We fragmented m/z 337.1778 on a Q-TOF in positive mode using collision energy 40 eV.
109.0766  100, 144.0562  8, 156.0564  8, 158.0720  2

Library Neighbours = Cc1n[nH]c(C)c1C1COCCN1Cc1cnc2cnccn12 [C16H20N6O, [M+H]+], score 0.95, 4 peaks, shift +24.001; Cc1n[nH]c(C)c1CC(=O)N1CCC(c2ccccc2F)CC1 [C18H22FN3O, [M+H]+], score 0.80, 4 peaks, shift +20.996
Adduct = [M+H]+
Neutral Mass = 336.1699
Candidate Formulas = C18H20N6O (+2.0 ppm), C17H24F4O2 (-2.1 ppm), C15H24N6OS (-8.1 ppm); 41 CHNOPSFCl formulas within 10 ppm
Formula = C18H20N6O
Groups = tertiary amine; nitrile; pyridine; morpholine; imidazole; pyrazole
Smiles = Cc1n[nH]c(C)c1C1COCCN1Cc1cnc2ccc(C#N)cn12
Name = 3-{[3-(3,5-dimethyl-1H-pyrazol-4-yl)morpholin-4-yl]methyl}imidazo[1,2-a]pyridine-6-carbonitrile
